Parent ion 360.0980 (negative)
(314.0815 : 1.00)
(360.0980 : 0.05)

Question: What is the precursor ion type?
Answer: [M+Cl]-
Question: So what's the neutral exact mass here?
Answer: 325.1283
Question: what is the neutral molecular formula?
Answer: C15H23N3OS2
Question: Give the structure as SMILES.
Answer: O=C(NCC1CCN(C2CCSC2)CC1)Nc1cccs1
Question: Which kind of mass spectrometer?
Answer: Orbitrap ID-X
Question: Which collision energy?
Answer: 15% (normalized)
